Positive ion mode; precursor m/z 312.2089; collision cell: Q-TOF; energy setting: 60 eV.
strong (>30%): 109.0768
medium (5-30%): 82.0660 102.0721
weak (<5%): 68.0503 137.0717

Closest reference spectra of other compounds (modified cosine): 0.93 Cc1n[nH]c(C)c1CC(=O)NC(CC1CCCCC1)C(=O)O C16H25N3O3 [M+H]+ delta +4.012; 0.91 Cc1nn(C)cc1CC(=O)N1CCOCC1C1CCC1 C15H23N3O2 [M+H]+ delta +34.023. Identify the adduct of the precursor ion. [M+H]+. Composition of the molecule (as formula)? C16H26FN3O2. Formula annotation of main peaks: 102.0721 C5H9FN+, 82.0660 C5H8N+. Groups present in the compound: amide, alcohol, pyrrolidine, pyrazole. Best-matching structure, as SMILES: Cc1nn(CC(C)C)c(C)c1CC(=O)N1CC(F)CC1CO.
